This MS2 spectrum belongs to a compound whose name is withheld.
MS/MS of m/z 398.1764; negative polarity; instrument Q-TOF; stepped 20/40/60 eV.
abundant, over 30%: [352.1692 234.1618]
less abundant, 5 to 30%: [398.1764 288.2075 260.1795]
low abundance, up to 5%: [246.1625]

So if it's [M+HCOO]-, the molecule itself is 398.1764 - 44.9982 = 353.1782 Da.
43 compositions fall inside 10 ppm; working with C17H27N3O3S (+2.5 ppm; RDBE 6).
Reading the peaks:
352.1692 C17H26N3O3S-, loss of formic acid from the adduct (CH2O2)
288.2075 C17H26N3O-, loss of CH2O4S
234.1618 C13H20N3O-, loss of C5H8O4S
The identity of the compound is CCN(C)Cc1cccc(CNC(=O)CN2CCS(=O)(=O)CC2)c1, formula C17H27N3O3S.
